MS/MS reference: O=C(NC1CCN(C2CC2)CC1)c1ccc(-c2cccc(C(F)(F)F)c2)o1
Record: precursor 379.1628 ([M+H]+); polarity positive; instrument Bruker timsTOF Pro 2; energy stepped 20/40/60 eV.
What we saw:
379.1636:100[C20H22F3N2O2+] 124.1126:48[C8H14N+] 239.0320:17[C12H6F3O2+] 183.0421:11[C10H6F3+] 96.0814:7[C6H10N+] 308.0898:4[C16H13F3NO2+] 70.0652:4[C4H8N+] 122.0968:3[C8H12N+] 84.0807:3[C5H10N+] 82.0652:3[C5H8N+] 322.1055:2[C17H15F3NO2+]
CCS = 194.5
